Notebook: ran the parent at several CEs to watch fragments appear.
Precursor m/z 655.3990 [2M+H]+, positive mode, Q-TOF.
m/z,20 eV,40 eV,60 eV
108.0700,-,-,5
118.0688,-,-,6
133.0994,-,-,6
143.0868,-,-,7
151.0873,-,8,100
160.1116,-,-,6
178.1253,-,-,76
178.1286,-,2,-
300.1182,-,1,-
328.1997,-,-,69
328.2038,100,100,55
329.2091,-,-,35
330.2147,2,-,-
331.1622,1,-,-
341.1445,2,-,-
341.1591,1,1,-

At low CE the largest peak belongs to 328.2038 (C19H26N3O2+); by high CE, 151.0873 (C8H11N2O+) is largest.
1. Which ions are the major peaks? 328.2038 C19H26N3O2+, 178.1253 C11H16NO+, 151.0873 C8H11N2O+
2. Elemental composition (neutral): C19H25N3O2
3. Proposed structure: CC(C)(C)c1n[nH]cc1C(=O)N1CCC(CO)(c2ccccc2)C1
